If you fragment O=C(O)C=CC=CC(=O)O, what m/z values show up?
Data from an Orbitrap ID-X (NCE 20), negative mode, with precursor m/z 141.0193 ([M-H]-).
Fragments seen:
97.0290 <100%> 85.0290 <9%> 44.9977 <7%> 69.0341 <6%> 141.0188 <6%>
